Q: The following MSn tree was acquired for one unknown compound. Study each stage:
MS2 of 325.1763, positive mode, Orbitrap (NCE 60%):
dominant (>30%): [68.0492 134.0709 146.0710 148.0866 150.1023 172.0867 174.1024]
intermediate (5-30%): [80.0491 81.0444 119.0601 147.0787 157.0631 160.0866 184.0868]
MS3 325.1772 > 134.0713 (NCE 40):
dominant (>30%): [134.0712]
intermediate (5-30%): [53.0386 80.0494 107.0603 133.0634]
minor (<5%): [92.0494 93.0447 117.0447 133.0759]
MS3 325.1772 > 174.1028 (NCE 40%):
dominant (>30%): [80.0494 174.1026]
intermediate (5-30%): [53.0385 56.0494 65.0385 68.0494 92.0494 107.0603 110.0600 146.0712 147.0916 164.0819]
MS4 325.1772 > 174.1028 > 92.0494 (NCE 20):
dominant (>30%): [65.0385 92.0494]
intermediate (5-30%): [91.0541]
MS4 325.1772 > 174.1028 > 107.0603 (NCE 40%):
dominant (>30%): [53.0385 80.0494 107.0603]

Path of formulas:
C17H21N6O+ -(C10H13N3O)-> C7H8N3+
C17H21N6O+ -(C7H9N3O)-> C10H12N3+ -(C4H6N2)-> C6H6N+
C17H21N6O+ -(C7H9N3O)-> C10H12N3+ -(C4H5N)-> C6H7N2+
1. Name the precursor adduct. [M+H]+
2. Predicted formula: C17H20N6O
3. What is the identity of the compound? 4-({[(2R,5S)-5-(3-cyclopropyl-1H-1,2,4-triazol-5-yl)oxolan-2-yl]methyl}amino)-6-methylpyridine-3-carbonitrile
4. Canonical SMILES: C1(c2n[nH]c(C3CCC(CNc4cc(C)ncc4C#N)O3)n2)CC1
